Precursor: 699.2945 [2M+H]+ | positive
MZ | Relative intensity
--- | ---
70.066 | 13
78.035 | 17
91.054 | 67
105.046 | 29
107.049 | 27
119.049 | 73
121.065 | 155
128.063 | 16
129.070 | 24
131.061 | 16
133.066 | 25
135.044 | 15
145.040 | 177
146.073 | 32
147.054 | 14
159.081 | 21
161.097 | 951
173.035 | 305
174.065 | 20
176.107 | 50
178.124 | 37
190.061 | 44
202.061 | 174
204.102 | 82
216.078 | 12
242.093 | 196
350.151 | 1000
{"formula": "C20H19N3O3", "fragments": "350.151 C20H20N3O3+; 173.035 C9H5N2O2+; 161.097 C11H13O+", "smiles": "COc1ccccc1C1CCN(C(=O)c2cc(-c3ccccn3)no2)C1", "instrument": "Bruker timsTOF Pro 2", "collision_energy": "60 eV", "ccs": "263.5"}
